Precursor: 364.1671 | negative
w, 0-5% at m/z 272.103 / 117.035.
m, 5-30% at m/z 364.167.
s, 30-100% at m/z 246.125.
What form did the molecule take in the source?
[M-H]-
What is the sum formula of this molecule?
C21H23N3O3
Note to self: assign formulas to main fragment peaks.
246.125 C13H16N3O2-
double_bond_equivalents:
12
Compound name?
N-[(4-carbamoylphenyl)methyl]-1-(2-phenylacetyl)pyrrolidine-2-carboxamide
Canonical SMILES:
NC(=O)c1ccc(CNC(=O)C2CCCN2C(=O)Cc2ccccc2)cc1
Which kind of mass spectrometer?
Bruker timsTOF Pro 2
Energy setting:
20 eV
CCS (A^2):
191.9
